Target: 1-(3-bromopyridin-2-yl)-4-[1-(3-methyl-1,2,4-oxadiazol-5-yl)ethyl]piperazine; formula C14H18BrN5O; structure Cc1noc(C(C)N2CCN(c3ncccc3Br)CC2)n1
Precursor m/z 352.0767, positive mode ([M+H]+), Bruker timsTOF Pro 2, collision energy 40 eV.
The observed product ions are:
96.0812 : 0.05 [C6H10N+]; 155.9450 : 0.05 [C5H3BrN+]; 196.9716 : 0.06 [C7H6BrN2+]; 198.9870 : 1.00 [C7H8BrN2+]; 225.0026 : 0.78 [C9H10BrN2+]; 239.0063 : 0.12; 268.0448 : 0.34 [C11H15BrN3+]
